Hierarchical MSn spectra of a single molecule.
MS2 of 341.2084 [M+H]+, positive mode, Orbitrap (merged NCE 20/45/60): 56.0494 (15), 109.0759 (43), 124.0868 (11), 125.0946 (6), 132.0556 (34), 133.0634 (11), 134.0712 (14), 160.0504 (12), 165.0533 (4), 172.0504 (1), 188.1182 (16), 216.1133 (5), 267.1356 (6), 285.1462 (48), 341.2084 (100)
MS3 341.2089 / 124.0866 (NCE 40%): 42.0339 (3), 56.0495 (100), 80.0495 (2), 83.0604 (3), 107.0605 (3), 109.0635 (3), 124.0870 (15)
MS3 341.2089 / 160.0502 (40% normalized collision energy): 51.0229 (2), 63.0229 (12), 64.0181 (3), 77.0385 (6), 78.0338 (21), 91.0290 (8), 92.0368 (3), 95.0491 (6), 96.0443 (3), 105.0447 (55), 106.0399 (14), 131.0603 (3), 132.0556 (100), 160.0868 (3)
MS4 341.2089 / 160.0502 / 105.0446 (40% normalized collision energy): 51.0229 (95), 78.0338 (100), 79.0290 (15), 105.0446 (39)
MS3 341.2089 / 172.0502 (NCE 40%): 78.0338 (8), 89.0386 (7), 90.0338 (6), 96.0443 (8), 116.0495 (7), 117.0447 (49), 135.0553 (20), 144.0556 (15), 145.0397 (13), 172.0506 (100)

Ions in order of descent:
C18H25N6O+, minus C12H15N3O gives C6H10N3+
C18H25N6O+, minus C10H19N3 gives C8H6N3O+, minus C2HNO gives C6H5N2+
{"formula": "C18H24N6O", "smiles": "CCC(C)n1ncc2c(C(=O)Nc3c(C)nn(C)c3C)cc(C)nc21"}
